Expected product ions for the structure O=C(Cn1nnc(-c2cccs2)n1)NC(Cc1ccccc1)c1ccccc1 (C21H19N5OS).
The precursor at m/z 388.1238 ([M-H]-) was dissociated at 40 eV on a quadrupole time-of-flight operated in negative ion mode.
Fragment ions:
(74.003, 9); (80.980, 11); (82.996, 42); (91.055, 3); (94.996, 23); (107.991, 100); (110.007, 7); (123.002, 40); (151.008, 58); (165.024, 2)
